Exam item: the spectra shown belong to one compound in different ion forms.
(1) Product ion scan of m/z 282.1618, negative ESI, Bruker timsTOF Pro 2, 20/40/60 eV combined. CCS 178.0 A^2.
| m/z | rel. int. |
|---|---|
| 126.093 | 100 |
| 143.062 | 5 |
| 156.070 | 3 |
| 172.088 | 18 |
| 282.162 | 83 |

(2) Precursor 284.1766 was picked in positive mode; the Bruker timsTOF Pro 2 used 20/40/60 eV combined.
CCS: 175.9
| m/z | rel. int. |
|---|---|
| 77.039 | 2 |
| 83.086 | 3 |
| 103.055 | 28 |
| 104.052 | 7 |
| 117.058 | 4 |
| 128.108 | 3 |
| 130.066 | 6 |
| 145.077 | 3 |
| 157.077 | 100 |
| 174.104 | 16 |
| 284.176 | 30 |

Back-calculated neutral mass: 283.1691 from 282.1618 as [M-H]-, 283.1693 from 284.1766 as [M+H]+.
Best-fit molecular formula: C17H21N3O. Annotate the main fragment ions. from the [M+H]+ precursor, 174.104 C10H12N3+; 157.077 C10H9N2+. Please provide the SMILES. C(=O)(CC1CCCC1)NCc1ncc(-c2ccccc2)[nH]1.
